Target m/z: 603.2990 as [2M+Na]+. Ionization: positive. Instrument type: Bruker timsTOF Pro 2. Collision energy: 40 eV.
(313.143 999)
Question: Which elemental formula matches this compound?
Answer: C15H19FN4O
Question: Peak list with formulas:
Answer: 313.143 C15H19FN4NaO+
